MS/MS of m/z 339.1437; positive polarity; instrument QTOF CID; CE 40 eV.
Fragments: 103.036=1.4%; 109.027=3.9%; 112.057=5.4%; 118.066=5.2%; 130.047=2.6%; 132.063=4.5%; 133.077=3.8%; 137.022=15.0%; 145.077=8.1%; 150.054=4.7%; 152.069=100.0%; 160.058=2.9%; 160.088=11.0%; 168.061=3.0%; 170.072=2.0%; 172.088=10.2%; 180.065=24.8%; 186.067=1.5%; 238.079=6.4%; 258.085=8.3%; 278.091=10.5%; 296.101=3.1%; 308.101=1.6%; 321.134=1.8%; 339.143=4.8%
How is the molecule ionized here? [M+H]+. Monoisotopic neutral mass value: 338.1354. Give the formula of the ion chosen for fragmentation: C16H18F3N4O+. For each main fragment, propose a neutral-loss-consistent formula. 180.065 C7H9F3NO+, 152.069 C6H9F3N+, 137.022 C5H4F3O+. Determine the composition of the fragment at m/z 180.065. C7H9F3NO+. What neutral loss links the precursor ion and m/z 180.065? C9H9N3. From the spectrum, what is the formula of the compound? C16H17F3N4O. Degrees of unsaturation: 9. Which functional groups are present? amide, tertiary amine, benzene ring, pyrrolidine, pyrazole, trifluoromethyl. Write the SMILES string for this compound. c1ccccc1-c1n[nH]cc1NC(=O)C1CN(C)CC1C(F)(F)F.
